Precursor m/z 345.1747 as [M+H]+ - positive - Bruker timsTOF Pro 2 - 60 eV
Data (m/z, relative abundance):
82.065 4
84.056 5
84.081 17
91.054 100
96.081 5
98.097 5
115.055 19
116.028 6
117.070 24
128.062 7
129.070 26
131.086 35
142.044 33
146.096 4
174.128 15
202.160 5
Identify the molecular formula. C18H24N4OS
Resolved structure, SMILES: CC(Sc1nncn1C)C(=O)N1CCCCC1Cc1ccccc1
Which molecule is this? 1-(2-benzylpiperidin-1-yl)-2-[(4-methyl-4H-1,2,4-triazol-3-yl)sulfanyl]propan-1-one
